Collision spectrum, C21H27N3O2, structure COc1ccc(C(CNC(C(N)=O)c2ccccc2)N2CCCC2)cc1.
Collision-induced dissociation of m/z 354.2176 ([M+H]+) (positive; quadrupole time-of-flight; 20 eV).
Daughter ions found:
strong (>30%): 149.0841 283.1445
medium (5-30%): 223.1123 238.1231 266.1179 354.2177
weak (<5%): 72.0810 121.0655 204.1389
